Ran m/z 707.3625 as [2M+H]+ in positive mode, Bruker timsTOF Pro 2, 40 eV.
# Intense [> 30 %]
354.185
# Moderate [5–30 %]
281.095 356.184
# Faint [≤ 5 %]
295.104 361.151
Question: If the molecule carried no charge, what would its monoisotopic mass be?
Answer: 353.1773
Question: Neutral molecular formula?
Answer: C17H27N3O3S
Question: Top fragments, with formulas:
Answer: 281.095 C13H17N2O3S+
Question: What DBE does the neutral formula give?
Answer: 6
Question: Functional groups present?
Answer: amide; sulfonamide; benzene ring; piperidine
Question: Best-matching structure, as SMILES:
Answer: C1CCCCN1C(=O)c1ccc(CNS(=O)(=O)N(CC)CC)cc1
Question: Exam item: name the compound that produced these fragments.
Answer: diethyl({[4-(piperidine-1-carbonyl)phenyl]methyl}sulfamoyl)amine
